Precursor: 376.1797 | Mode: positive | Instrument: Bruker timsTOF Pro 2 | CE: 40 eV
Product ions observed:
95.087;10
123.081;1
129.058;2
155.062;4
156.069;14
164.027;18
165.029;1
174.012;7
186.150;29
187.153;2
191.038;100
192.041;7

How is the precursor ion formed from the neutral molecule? [M+H]+. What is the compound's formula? C20H26ClN3O2. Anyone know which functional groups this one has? carboxylic acid, tertiary amine, benzene ring, pyrazole, aryl chloride. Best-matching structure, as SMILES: CCN(Cc1c[nH]nc1-c1cccc(Cl)c1)CC1CCC(C(=O)O)CC1.
